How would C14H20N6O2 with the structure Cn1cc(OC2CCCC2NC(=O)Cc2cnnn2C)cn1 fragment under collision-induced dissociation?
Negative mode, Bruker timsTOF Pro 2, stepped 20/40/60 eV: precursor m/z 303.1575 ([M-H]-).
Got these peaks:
96.057 100 C4H6N3-
303.158 28 C14H19N6O2-
94.041 6 C4H4N3-
206.094 5 C10H12N3O2-
